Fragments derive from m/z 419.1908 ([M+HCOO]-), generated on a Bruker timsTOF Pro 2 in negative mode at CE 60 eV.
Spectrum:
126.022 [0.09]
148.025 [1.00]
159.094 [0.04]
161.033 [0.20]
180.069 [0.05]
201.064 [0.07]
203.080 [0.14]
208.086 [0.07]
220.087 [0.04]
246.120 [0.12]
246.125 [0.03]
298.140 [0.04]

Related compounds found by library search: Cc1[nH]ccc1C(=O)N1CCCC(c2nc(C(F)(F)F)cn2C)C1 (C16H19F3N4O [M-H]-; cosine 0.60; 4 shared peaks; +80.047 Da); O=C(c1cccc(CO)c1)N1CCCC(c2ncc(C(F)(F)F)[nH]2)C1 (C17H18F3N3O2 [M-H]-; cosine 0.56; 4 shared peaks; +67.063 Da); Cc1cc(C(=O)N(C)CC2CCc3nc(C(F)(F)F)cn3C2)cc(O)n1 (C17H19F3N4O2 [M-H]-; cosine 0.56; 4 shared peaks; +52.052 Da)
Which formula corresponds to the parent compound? C17H25F3N4O2
Translate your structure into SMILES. CN(CC(=O)NC1CCOCC1)CC1CCc2nc(C(F)(F)F)cn2C1
